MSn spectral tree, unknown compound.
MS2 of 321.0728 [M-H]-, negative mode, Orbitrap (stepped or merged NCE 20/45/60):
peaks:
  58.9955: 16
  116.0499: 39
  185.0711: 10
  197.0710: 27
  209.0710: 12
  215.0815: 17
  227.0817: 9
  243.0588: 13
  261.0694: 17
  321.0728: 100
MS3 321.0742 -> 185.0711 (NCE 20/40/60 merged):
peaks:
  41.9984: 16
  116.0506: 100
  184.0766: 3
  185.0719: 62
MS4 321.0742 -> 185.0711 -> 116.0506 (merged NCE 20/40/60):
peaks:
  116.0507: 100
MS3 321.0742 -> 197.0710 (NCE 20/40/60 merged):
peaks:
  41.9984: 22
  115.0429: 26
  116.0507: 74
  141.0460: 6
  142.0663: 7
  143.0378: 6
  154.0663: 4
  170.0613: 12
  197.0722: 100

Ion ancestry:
C15H17N2O2S2- -(C4H8OS2)-> C11H9N2O- -(C3H3NO)-> C8H6N-
C15H17N2O2S2- -(C3H8OS2)-> C12H9N2O-
Formula: C15H18N2O2S2
Smiles: O=C(NCC1(O)CSCCSC1)c1cc2ccccc2[nH]1
